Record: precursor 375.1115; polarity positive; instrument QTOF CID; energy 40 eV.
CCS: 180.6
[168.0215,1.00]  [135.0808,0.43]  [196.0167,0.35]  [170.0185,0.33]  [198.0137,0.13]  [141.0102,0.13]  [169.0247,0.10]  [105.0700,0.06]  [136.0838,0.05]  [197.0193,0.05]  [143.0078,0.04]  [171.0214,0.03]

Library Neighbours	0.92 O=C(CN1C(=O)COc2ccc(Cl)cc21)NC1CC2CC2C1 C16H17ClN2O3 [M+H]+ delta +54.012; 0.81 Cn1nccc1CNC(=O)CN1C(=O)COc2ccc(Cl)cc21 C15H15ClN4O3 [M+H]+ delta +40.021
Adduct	[M+H]+
Candidate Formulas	C15H26ClF2O2PS (-1.5 ppm), C19H19ClN2O4 (+2.4 ppm), C13H21ClF2N2O6 (-3.7 ppm), C10H23N4O7PS (+4.6 ppm), C13H14N10O2S (+5.4 ppm); 137 CHNOPSFCl formulas within 10 ppm
Formula	C19H19ClN2O4
Smiles	C1(=O)COc2ccc(Cl)cc2N1CC(=O)NCCc1ccccc1OC
